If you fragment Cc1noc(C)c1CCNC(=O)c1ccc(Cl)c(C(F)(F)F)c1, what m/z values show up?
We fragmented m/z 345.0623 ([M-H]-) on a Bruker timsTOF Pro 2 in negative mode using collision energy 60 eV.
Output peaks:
+ below 5%: m/z 110.061 [C6H8NO-]
++ 5-30%: m/z 68.995 [CF3-] 92.050 [C6H6N-] 92.998 110.063 164.030
+++ above 30% of base peak: m/z 143.011 [C7H2F3-] 178.987 [C7H3ClF3-]
